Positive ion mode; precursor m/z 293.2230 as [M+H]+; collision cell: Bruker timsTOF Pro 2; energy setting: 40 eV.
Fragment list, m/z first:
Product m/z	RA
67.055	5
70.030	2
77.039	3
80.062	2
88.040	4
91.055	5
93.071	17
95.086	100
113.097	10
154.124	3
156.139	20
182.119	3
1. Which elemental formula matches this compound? C17H28N2O2
2. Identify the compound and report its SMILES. O=C(NC(C1CC1)C1CC1)N1CCOC2(CCCCC2)C1
